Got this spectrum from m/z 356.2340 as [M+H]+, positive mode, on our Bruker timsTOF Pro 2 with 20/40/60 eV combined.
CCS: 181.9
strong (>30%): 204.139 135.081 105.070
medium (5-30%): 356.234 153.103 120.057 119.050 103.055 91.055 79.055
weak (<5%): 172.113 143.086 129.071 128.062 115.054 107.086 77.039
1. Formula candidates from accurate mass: C15H35Cl2N5 (-0.6 ppm), C21H29N3O2 (+2.1 ppm), C15H31F2N3O4 (-4.3 ppm), C10H29N9O5 (-6.9 ppm), C15H34ClN3O4 (+8.3 ppm); 31 CHNOPSFCl formulas within 10 ppm
2. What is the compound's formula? C21H29N3O2
3. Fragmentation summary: 204.139 C13H18NO+, 153.103 C8H13N2O+, 135.081 C9H11O+, 119.050 C8H7O+, 105.070 C8H9+, 103.055 C8H7+, 91.055 C7H7+, 79.055 C6H7+
4. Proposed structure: COCc1ccc(CN2CCC(Oc3ccnc(CN(C)C)c3)C2)cc1
